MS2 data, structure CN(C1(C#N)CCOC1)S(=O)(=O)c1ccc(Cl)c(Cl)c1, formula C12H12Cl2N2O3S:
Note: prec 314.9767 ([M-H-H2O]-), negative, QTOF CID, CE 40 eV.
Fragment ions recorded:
strong (>30%): 107.062 251.016 159.972
medium (5-30%): 183.973 209.988 185.988 105.046 150.012
